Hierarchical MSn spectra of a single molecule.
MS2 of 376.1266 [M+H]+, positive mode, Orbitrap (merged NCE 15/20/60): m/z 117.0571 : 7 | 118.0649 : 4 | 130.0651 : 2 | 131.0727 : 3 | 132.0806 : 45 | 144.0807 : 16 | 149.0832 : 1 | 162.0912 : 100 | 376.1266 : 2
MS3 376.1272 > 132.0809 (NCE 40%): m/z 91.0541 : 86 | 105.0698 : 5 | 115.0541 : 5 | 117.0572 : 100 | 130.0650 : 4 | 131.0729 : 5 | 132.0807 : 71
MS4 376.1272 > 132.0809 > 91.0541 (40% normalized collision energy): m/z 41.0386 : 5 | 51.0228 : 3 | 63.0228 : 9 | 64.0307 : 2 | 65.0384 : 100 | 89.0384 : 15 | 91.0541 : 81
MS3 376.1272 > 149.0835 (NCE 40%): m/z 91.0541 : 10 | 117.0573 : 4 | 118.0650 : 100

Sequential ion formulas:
C19H17F3N3O2+ -(C10H7F3N2O2)-> C9H10N+ -(C2H3N)-> C7H7+
C19H17F3N3O2+ -(C10H6F3N2O)-> C9H11NO+
FORMULA	C19H16F3N3O2
SMILES	c1cccc2c1C(CO)CN2Cc1nc(-c2cccc(C(F)(F)F)c2)no1
